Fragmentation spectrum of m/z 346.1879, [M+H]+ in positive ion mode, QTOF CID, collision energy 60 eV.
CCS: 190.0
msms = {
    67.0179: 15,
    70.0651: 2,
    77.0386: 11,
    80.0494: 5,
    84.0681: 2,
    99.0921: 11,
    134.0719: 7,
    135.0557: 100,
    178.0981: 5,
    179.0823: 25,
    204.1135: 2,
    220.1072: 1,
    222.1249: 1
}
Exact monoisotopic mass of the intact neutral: 345.1801. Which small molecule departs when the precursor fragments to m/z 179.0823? C8H13N3O. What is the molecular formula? C17H23N5O3. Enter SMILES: CC1Cc2c(C(=O)N3CCN(Cc4ccon4)CC3)n[nH]c2C(C)O1.
